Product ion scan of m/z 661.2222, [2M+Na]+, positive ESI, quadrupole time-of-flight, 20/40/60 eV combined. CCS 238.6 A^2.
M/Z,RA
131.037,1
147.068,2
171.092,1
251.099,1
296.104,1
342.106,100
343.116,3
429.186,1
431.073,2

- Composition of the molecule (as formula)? C15H17N3O5
- Key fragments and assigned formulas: 342.106 C15H17N3NaO5+
- What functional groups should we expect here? carboxylic acid; amide; benzene ring
- In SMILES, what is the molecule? Cc1nc(C(C)(C)NC(=O)c2cccc(OCC(=O)O)c2)no1
- Structure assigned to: 2-(3-{[2-(5-methyl-1,2,4-oxadiazol-3-yl)propan-2-yl]carbamoyl}phenoxy)acetic acid
